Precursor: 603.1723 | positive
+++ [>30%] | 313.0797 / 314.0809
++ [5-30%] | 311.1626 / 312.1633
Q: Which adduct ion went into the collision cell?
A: [2M+Na]+
Q: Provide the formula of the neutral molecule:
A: C14H14N2O5
Q: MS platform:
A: Bruker timsTOF Pro 2
Q: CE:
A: 40 eV
Q: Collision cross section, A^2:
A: 286.0
